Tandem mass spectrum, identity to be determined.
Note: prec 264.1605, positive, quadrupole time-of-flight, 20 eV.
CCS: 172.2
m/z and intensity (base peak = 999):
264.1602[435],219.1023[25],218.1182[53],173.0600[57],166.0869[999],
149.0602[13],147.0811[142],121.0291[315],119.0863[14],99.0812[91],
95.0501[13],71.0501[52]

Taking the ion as [M+H]+, the neutral mass is 264.1605 - 1.0073 = 263.1532 Da.
10 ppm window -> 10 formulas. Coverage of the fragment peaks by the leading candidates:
C8H21N7OS +1.5 ppm, 18%
C15H21NO3 +4.1 ppm, 87%
C9H22N5O2P +8.0 ppm, 30%
C8H18FN7O2 +10.0 ppm, 71%
The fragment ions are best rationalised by C15H21NO3 (delta +4.1 ppm, RDBE 6).
Peak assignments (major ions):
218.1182 C13H16NO2+, loss of ethanol (C2H6O)
173.0600 C11H9O2+, loss of C4H13NO
166.0869 C9H12NO2+, loss of C6H10O
147.0811 C10H11O+, loss of C5H11NO2
121.0291 C7H5O2+, loss of C8H17NO
99.0812 C6H11O+, loss of C9H11NO2
71.0501 C4H7O+, loss of C11H15NO2
Portions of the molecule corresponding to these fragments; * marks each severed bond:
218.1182 *C1CC(Oc2ccc(C(=O)NCC)cc2)C1
173.0600 *C(=O)c1ccc(OC2CC(*)C2)cc1
166.0869 *Oc1ccc(C(=O)NCC)cc1
147.0811 *c1ccc(OC2CC(*)C2)cc1
Note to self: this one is c1cc(C(=O)NCC)ccc1OC1CC(OCC)C1, C15H21NO3.
